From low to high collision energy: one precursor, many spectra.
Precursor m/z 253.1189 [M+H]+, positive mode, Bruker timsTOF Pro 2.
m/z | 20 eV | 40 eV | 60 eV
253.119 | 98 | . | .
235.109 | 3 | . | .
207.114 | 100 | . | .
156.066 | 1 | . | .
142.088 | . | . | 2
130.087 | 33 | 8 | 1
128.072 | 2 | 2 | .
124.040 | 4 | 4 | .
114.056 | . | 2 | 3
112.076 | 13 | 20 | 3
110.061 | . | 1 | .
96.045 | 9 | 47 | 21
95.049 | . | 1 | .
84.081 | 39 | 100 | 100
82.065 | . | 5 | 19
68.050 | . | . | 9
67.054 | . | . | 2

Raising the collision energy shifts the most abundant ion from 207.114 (C11H15N2O2+) to 84.081 (C5H10N+).
1. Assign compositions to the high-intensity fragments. 207.114 C11H15N2O2+, 130.087 C6H12NO2+, 112.076 C6H10NO+, 96.045 C5H6NO+, 84.081 C5H10N+, 82.065 C5H8N+
2. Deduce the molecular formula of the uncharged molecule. C12H16N2O4
3. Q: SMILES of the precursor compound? Cc1cc(CC(=O)N2CCC(C)(C(=O)O)C2)no1
4. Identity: 3-methyl-1-[2-(5-methyl-1,2-oxazol-3-yl)acetyl]pyrrolidine-3-carboxylic acid
